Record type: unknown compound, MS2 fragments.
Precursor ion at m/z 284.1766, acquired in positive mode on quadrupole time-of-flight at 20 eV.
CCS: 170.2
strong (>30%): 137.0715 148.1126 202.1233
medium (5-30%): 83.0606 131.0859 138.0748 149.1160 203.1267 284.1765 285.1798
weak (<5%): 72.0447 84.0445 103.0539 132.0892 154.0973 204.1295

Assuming [M+H]+, what neutral mass results? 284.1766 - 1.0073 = 283.1693 Da.
Formula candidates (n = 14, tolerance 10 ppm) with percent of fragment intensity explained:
C14H22FN3O2 -1.0 ppm, 68%
C17H21N3O +3.0 ppm, 87%
C7H19F2N9O +4.5 ppm, 53%
C14H25N3OS -8.9 ppm, 66%
Fragment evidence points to C17H21N3O; deviation +3.0 ppm, 9 rings plus double bonds.
Working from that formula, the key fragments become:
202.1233 C13H16NO+, loss of C4H6N2
148.1126 C10H14N+, loss of C7H8N2O
137.0715 C7H9N2O+, loss of C10H13N
131.0859 C10H11+, loss of C7H11N3O
83.0606 C4H7N2+, loss of C13H15NO
The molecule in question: 3-(4-methyl-1H-pyrazol-1-yl)-N-[(1-phenylcyclopropyl)methyl]propanamide (C17H21N3O), SMILES Cc1cnn(CCC(=O)NCC2(c3ccccc3)CC2)c1.
